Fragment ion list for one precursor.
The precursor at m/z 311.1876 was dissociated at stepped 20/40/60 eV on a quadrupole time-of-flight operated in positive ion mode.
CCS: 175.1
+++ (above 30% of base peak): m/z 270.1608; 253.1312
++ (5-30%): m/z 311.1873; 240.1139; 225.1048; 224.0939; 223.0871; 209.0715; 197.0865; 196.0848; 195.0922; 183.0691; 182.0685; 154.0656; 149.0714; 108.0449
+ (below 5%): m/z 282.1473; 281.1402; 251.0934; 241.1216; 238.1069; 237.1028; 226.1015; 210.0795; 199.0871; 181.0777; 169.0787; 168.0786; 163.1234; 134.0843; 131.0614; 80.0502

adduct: [M+H]+
neutral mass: 310.1794
precursor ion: C18H23N4O+
fragments: 281.1402 C16H17N4O+, 270.1608 C16H20N3O+, 240.1139 C14H14N3O+, 225.1048 C14H13N2O+, 224.0939 C14H12N2O+, 223.0871 C14H11N2O+, 209.0715 C13H9N2O+, 149.0714 C8H9N2O+
neutral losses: C2H3N (acetonitrile) to 270.1608
formula: C18H22N4O
rdbe: 10
groups: amide, aniline nitrogen, benzene ring, pyrimidine
smiles: CCc1nc(C)ncc1C(=O)N1CCN(CC)c2ccccc21
